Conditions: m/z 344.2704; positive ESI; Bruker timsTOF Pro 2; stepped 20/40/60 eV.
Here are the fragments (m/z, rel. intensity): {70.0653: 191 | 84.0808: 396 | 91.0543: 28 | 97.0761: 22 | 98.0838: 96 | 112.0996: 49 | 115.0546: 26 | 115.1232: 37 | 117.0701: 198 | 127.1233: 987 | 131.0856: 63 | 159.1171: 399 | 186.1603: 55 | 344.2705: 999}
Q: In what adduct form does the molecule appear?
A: [M+H]+
Q: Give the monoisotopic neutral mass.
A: 343.2624
Q: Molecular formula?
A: C21H33N3O
Q: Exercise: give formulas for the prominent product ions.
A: 159.1171 C12H15+, 127.1233 C7H15N2+, 84.0808 C5H10N+
Q: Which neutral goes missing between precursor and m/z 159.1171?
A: C9H19N3O
Q: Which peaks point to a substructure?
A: 91.0543 = benzyl/tropylium
Q: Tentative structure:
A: CCN1CCN(CCC(=O)NC(C)c2ccc3c(c2)CCCC3)CC1
